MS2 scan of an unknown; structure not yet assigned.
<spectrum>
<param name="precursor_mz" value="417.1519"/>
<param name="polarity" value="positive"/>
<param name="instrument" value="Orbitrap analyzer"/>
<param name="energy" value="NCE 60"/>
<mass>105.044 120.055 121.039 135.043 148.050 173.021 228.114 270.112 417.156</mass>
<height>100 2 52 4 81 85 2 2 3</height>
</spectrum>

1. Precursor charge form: [M+H]+
2. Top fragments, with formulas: 173.021 C8H4F3O+, 148.050 C7H6N3O+
3. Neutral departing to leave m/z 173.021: C13H16N4O
4. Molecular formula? C21H19F3N4O2
5. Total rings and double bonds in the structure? 13
6. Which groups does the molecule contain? amide; benzene ring; pyridine; trifluoromethyl
7. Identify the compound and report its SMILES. O=C(NC1(c2nc(-c3ccncc3)no2)CCCCC1)c1ccc(C(F)(F)F)cc1
